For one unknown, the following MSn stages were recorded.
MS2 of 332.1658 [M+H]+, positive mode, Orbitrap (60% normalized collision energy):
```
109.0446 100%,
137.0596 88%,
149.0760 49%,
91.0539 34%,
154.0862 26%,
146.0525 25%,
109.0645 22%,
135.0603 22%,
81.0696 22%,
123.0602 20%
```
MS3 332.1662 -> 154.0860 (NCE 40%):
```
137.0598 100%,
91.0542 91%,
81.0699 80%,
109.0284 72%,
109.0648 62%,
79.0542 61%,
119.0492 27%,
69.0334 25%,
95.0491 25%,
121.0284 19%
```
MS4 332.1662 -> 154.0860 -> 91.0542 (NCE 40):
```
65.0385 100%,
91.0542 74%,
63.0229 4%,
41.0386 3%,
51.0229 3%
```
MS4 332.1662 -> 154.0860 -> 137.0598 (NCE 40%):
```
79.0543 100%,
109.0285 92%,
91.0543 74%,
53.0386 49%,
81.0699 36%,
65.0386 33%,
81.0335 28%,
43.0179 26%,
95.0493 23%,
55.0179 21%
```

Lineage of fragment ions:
C19H23FNO3+ -(C11H11FO)-> C8H12NO2+ -(CH5NO2)-> C7H7+
C19H23FNO3+ -(C11H11FO)-> C8H12NO2+ -(H3N)-> C8H9O2+
Q: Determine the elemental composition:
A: C19H22FNO3
Q: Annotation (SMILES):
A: CC(C)c1ccoc1C(=O)NC1(c2cccc(F)c2)CCOCC1
Q: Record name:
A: N-[4-(3-fluorophenyl)oxan-4-yl]-3-(propan-2-yl)furan-2-carboxamide
